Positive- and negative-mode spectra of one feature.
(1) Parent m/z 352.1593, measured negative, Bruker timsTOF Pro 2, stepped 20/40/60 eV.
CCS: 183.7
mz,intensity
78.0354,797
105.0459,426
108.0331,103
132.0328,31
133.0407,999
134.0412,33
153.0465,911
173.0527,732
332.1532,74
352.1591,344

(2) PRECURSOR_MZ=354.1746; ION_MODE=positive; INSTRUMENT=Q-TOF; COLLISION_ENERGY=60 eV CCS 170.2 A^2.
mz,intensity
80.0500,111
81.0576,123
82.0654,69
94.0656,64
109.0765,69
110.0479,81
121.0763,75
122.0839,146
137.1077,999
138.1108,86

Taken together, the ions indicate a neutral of 353.1666 from 352.1593 as [M-H]-, 353.1673 from 354.1746 as [M+H]+.
Question: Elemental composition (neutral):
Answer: C16H21F2N5O2
Question: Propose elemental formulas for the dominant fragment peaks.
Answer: from the [M+H]+ precursor, 137.1077 C8H13N2+; 121.0763 C7H9N2+; 109.0765 C6H9N2+; 82.0654 C5H8N+; 80.0500 C5H6N+
Question: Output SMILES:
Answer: Cc1nn(C)c(C)c1CCNC(=O)Nc1cccnc1OCC(F)F
